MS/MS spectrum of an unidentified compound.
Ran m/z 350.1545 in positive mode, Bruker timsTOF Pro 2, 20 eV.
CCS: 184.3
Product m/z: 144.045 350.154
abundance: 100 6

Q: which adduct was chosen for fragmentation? [M+H]+. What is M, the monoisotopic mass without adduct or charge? 349.1460. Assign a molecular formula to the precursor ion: C17H24N3O3S+. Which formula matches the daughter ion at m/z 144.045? C9H6NO+. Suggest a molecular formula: C17H23N3O3S. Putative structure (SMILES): CCN(C1CCN(C(=O)c2ccc3cc[nH]c3c2)CC1)S(C)(=O)=O.
